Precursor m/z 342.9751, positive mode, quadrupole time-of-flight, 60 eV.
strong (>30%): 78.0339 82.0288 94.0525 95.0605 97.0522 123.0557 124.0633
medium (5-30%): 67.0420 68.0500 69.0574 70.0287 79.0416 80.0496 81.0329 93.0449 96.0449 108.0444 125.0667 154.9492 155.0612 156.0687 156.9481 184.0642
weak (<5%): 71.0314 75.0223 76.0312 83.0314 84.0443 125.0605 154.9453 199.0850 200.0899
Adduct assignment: [M+H]+
Mass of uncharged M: 341.9674
Composition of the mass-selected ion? C12H12BrN2O3S+
Peak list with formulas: 154.9492 C6H4Br+, 124.0633 C6H8N2O+, 123.0557 C6H7N2O+, 108.0444 C6H6NO+, 95.0605 C5H7N2+, 94.0525 C5H6N2+, 93.0449 C5H5N2+, 78.0339 C5H4N+
Fragment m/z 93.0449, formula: C5H5N2+
Which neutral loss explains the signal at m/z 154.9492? C6H8N2O3S
Empirical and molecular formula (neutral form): C12H11BrN2O3S
Double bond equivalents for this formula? 8
Which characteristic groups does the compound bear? methoxy, aniline nitrogen, sulfonamide, benzene ring, pyridine, aryl bromide
Compound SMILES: COc1ccnc(NS(=O)(=O)c2ccccc2Br)c1
